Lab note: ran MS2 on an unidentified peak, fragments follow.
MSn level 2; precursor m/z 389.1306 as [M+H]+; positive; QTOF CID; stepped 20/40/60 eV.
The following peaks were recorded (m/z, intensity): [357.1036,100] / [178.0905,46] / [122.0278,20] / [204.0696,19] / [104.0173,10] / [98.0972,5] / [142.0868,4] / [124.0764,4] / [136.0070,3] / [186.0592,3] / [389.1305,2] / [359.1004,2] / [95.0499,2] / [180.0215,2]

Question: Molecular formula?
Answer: C17H25ClN2O4S
Question: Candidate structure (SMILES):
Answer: COC(CNC(=O)N1CCC(C)(C)S(=O)(=O)CC1)c1ccc(Cl)cc1
